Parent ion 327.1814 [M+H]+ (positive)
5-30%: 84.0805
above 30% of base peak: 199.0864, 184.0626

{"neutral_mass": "326.1743", "candidate_formulas": "C14H27FO7 (+0.1 ppm), C18H22N4O2 (-0.5 ppm), C11H19FN10O (+4.3 ppm); 17 CHNOPSFCl formulas within 5 ppm", "formula": "C18H22N4O2", "fragments": "199.0864 C12H11N2O+; 184.0626 C11H8N2O+; 84.0805 C5H10N+", "smiles": "CCc1cc(NC(=O)N2CCCC(C(N)=O)C2)c2ccccc2n1", "name": "N1-(2-ethylquinolin-4-yl)piperidine-1,3-dicarboxamide", "instrument": "Orbitrap ID-X", "collision_energy": "NCE 60"}
